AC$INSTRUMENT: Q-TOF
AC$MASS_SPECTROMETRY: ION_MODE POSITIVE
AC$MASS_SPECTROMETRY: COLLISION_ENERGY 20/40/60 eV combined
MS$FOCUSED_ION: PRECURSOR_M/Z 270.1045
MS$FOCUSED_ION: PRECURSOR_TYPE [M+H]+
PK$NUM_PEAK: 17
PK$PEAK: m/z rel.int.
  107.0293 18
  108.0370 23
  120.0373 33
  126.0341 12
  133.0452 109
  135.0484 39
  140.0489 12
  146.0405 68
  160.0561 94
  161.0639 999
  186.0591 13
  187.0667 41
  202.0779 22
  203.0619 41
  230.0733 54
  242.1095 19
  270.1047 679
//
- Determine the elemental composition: C15H12FN3O
- Structure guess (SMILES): Cc1cc(-c2nc(C3CC3)no2)c2ccc(F)cc2n1
